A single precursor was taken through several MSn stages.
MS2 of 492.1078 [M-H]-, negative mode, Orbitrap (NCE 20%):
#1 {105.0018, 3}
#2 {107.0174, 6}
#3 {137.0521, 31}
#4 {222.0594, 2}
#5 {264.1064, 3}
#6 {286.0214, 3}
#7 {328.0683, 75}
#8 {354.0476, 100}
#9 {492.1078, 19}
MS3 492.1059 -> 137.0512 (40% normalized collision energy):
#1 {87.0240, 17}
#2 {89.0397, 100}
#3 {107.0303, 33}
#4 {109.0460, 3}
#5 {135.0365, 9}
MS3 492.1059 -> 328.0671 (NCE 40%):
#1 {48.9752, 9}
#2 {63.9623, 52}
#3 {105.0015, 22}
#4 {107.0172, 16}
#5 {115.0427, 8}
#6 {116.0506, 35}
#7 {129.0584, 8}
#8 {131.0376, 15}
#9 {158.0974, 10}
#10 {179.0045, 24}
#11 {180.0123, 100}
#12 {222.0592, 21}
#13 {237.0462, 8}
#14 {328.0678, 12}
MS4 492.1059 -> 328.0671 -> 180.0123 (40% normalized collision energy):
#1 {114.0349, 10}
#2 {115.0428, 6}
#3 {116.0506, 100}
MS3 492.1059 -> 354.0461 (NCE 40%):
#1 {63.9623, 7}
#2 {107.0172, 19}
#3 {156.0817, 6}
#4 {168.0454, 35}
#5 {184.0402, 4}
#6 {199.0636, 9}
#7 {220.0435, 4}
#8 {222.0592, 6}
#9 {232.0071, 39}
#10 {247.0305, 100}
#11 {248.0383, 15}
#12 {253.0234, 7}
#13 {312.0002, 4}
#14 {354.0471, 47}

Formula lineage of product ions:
C22H23FN3O5S2- -(C15H17NO5S2)-> C7H6FN2-
C22H23FN3O5S2- -(C7H7FN2)-> C15H16NO5S2-
1. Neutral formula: C22H24FN3O5S2
2. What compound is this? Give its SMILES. CCCS(=O)(=O)c1c(S(=O)(=O)CCC)c2ccccn2c1C(=O)NN=Cc1cccc(F)c1
